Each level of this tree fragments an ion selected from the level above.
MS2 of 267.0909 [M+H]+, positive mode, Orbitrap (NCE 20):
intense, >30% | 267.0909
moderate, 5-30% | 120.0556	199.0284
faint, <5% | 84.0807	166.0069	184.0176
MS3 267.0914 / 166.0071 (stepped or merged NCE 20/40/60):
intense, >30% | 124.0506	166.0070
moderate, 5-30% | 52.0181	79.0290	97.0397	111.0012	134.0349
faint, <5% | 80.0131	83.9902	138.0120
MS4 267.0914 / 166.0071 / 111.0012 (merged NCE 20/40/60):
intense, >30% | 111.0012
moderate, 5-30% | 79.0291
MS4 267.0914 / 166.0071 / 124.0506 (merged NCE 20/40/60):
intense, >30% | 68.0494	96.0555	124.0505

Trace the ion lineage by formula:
C11H15N4O2S+, minus C5H11NO gives C6H4N3OS+, minus C2HNO gives C4H3N2S+
- Based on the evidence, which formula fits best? C11H14N4O2S
- Compound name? N-[(1R,2R)-2-ethylcyclopropyl]imidazo[1,2-b]pyridazine-3-sulfonamide
- Write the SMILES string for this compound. CCC1CC1NS(=O)(=O)c1cnc2cccnn12
